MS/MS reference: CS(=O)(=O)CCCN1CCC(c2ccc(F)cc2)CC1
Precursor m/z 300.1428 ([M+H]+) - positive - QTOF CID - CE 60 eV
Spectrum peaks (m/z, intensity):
strong (>30%): 70.065 109.046 121.046 149.077
medium (5-30%): 78.985 101.039 121.032 192.118
CCS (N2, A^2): 169.2
